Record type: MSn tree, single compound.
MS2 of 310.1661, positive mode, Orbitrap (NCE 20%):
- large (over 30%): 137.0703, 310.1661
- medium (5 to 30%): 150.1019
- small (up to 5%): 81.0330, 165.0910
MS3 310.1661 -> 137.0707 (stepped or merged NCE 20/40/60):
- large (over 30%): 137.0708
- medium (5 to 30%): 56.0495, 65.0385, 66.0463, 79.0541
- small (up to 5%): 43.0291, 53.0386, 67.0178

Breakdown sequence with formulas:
C17H20N5O+ -(C10H11N3)-> C7H9N2O+
Selected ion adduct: [M+H]+. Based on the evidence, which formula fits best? C17H19N5O. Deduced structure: Cc1nn(C)c(C)c1C(=O)N1CC(n2cnc3ccccc32)C1.
